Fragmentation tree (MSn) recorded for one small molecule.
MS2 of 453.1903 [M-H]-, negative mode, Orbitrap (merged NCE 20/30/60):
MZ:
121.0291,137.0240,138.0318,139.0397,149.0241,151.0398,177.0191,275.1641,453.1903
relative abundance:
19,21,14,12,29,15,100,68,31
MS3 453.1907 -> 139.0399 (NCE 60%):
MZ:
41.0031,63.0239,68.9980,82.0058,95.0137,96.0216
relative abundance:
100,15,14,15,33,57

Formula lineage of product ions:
C26H29O7- -(C19H22O4)-> C7H7O3-
What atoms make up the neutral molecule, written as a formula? C26H30O7. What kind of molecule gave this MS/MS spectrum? Flavans. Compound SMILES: C=C(C)C(CC=C(C)C)Cc1c(O)cc(OC)c2c1OC(c1ccc(O)cc1O)C(O)C2=O. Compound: Kushenol I. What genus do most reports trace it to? Sophora.
